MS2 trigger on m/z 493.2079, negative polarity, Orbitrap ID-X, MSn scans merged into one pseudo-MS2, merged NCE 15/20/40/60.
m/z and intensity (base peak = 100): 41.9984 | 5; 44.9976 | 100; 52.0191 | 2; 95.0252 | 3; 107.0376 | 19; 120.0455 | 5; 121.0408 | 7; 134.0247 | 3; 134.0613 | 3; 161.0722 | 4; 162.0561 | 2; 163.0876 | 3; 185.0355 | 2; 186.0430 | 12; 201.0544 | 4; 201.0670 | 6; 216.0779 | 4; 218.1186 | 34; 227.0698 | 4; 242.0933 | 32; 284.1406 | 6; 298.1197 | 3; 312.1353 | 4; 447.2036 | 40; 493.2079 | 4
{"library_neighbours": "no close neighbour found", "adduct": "[M+HCOO]-", "candidate_formulas": "C15H34FN4O8P (-0.3 ppm), C23H27F3N4O2 (+2.4 ppm), C25H28N4O4 (-3.0 ppm), C24H36Cl2F2O (-3.2 ppm); 82 CHNOPSFCl formulas within 5 ppm", "formula": "C25H28N4O4", "diagnostic_ions": "41.9984 = cyanate", "name": "1-[1-(4-METHOXYPHENYL)-6-OXO-1,6-DIHYDROPYRIDAZIN-3-YL]-N-[(3-METHOXYPHENYL)METHYL]PIPERIDINE-3-CARBOXAMIDE", "smiles": "COc1ccc(-n2nc(N3CCCC(C(=O)NCc4cccc(OC)c4)C3)ccc2=O)cc1"}
